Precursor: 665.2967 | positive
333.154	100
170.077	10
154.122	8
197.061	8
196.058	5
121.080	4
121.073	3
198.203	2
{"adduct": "[2M+H]+", "formula": "C14H19F3N4O2", "rdbe": "6", "smiles": "O=C(NC1CCc2[nH]ncc2C1)N1CCC(O)(C(F)(F)F)CC1", "instrument": "Bruker timsTOF Pro 2", "collision_energy": "20/40/60 eV combined", "ccs": "255.5"}
